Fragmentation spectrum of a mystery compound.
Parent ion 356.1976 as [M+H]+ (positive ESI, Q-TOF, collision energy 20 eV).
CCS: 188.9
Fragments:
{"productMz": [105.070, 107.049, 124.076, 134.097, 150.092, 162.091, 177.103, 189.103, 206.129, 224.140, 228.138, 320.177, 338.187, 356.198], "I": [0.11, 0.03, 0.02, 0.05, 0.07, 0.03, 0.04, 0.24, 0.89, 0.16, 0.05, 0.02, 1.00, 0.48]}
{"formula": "C20H25N3O3", "name": "N-{[(1R,2R,4S)-4-(3-cyclopropyl-1,2,4-oxadiazol-5-yl)-2-hydroxycyclopentyl]methyl}-2-(2-methylphenyl)acetamide", "smiles": "Cc1ccccc1CC(=O)NCC1CC(c2nc(C3CC3)no2)CC1O"}
